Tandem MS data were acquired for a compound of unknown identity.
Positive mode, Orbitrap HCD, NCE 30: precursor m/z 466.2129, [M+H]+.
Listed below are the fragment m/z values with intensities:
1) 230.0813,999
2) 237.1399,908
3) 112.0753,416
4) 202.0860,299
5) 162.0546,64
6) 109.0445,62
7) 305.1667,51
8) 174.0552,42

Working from [M+H]+: M = 466.2129 - 1.0073 = 465.2056 Da.
Formula: C26H28FN3O4, -1.6 ppm, RDBE 14 (one of 96 candidates at 5 ppm).
Identify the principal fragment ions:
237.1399 C13H18FN2O+, loss of C13H11NO3
230.0813 C13H12NO3+, loss of C13H17FN2O
202.0860 C12H12NO2+, loss of C14H17FN2O2
162.0546 C9H8NO2+, loss of C17H21FN2O2
112.0753 C6H10NO+, loss of C20H19FN2O3
Likely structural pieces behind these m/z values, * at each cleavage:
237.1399 *N1CCC(C(=O)NCc2ccc(F)cc2)CC1
230.0813 *C(=O)CCCN1C(=O)c2ccc(C)cc2C1=O
202.0860 *CCCN1C(=O)c2ccc(C)cc2C1=O
162.0546 *N1C(=O)c2ccc(C)cc2C1=O
Conclusion: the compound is Cc1ccc2c(c1)C(=O)N(CCCC(=O)N1CCC(C(=O)NCc3ccc(F)cc3)CC1)C2=O, formula C26H28FN3O4.
